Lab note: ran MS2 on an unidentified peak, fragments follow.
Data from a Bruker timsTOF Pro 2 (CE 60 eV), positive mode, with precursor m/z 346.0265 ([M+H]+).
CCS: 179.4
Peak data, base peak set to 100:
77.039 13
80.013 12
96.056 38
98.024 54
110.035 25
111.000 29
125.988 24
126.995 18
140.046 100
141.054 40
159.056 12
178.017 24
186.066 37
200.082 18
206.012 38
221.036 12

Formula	C12H12ClN3O5S
Groups	carboxylic acid, methoxy, aniline nitrogen, sulfonamide, benzene ring, pyrazole, aryl chloride
Smiles	O=S(=O)(Nc1cc(C(=O)O)n(C)n1)c1ccc(OC)c(Cl)c1
